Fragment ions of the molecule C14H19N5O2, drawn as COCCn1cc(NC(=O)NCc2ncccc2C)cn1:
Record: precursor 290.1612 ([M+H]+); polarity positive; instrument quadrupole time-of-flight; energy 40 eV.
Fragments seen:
77.0390;4 79.0545;6 106.0660;100 123.0927;20 149.0715;8
